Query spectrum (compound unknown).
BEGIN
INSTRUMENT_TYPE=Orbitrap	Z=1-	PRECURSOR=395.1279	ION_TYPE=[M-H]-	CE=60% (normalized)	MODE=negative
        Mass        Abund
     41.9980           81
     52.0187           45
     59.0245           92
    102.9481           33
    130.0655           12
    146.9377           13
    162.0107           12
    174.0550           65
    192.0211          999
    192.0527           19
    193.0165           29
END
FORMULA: C21H21ClN4O2
SMILES: Cc1cc2cc(CNC(=O)NC3CC(=O)N(c4ccc(Cl)cc4)C3)ccc2[nH]1
